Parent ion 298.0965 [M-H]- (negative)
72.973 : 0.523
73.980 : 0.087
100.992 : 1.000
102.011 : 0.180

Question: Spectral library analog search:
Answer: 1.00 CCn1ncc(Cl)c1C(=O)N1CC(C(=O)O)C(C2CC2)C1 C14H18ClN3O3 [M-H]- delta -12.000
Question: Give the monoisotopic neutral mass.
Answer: 299.1037
Question: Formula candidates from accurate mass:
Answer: C13H18ClN3O3 (+0.4 ppm), C12H10FN9 (-1.8 ppm), C10H19ClFN3O4 (-3.5 ppm), C12H23Cl2NO3 (-5.8 ppm), C11H15ClFN7 (-7.9 ppm); 32 CHNOPSFCl formulas within 10 ppm
Question: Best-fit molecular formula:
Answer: C13H18ClN3O3
Question: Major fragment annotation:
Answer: 100.992 C3H2ClN2-
Question: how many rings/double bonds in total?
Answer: 6
Question: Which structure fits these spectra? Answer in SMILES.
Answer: CCn1ncc(Cl)c1C(=O)N(CC(C)C(=O)O)C1CC1
Question: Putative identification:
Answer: 3-[1-(4-chloro-1-ethyl-1H-pyrazol-5-yl)-N-cyclopropylformamido]-2-methylpropanoic acid
Question: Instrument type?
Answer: Bruker timsTOF Pro 2
Question: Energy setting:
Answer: 60 eV
Question: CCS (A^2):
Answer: 165.3
